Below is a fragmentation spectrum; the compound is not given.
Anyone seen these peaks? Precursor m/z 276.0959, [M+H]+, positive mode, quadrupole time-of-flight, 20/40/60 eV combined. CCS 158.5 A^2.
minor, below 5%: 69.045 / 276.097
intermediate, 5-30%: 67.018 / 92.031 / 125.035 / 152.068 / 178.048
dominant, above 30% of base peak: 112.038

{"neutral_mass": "275.0882", "formula": "C11H12F3N3O2", "smiles": "C#CCCN(CC(F)(F)F)C(=O)Nc1conc1C"}
